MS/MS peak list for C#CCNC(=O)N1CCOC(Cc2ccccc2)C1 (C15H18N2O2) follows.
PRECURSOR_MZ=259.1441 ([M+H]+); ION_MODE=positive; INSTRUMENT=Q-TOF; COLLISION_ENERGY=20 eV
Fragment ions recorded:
30-100% | 178.123 [C11H16NO+]	259.144 [C15H19N2O2+]
5-30% | 74.060 [C3H8NO+]	91.055 [C7H7+]	117.071 [C9H9+]
0-5% | 204.102 [C12H14NO2+]
